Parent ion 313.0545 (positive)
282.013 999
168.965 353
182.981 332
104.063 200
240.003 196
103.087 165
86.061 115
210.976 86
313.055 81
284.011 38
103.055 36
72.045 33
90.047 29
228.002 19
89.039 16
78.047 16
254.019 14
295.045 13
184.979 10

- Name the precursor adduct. [M+H]+
- Neutral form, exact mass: 312.0473
- What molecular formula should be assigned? C13H17BrN2O2
- Assign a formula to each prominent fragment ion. 282.013 C12H13BrNO2+, 240.003 C10H11BrNO+, 210.976 C9H8BrO+, 182.981 C8H8Br+, 168.965 C7H6Br+, 104.063 C8H8+, 103.087 C4H11N2O+, 86.061 C4H8NO+
- Which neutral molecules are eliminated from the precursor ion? CH5N (methylamine) to 282.013
- Sum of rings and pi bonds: 6
- Putative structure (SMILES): CNC(=O)CCNC(=O)CCc1ccc(Br)cc1
- Which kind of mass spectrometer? Bruker timsTOF Pro 2
- Collision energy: stepped 20/40/60 eV
- CCS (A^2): 158.6
